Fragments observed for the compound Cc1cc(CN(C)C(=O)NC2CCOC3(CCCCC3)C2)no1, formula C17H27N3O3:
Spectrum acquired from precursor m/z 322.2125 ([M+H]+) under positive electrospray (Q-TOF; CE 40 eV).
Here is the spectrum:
S (over 30%): 127.0870 [C6H11N2O+]
M (5 to 30%): 153.0656 [C7H9N2O2+]	135.1178 [C10H15+]	107.0850 [C8H11+]	96.0445 [C5H6NO+]	93.0700 [C7H9+]	84.0439 [C4H6NO+]	79.0543 [C6H7+]
Collision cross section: 175.9
